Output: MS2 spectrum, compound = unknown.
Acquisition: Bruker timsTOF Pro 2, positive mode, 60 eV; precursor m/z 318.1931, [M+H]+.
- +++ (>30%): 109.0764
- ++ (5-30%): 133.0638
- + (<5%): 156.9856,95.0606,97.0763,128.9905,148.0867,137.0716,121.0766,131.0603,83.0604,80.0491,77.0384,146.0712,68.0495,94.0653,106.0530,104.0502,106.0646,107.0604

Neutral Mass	317.1852
Formula	C16H23N5O2
Name	(2R,3R)-N-[(1,5-dimethyl-1H-pyrazol-4-yl)methyl]-2-(1-methyl-1H-pyrazol-5-yl)oxane-3-carboxamide
Smiles	Cc1c(CNC(=O)C2CCCOC2c2ccnn2C)cnn1C
